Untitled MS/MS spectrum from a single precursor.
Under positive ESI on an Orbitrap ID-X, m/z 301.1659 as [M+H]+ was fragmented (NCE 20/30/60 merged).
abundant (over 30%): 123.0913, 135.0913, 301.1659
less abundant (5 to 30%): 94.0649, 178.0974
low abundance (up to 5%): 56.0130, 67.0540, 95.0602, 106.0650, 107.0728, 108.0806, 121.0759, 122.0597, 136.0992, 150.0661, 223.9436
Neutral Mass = 300.1586
Precursor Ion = C16H21N4O2+
Fragments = 178.0974 C9H12N3O+; 150.0661 C7H8N3O+; 136.0992 C8H12N2+; 135.0913 C8H11N2+; 123.0913 C7H11N2+; 95.0602 C5H7N2+; 94.0649 C6H8N+
Formula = C16H20N4O2
Rdbe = 9
Groups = amide; pyrazole
Smiles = n1oc2c(c1C(=O)NCc1c3c(nn1C)CCC3)CCCC2
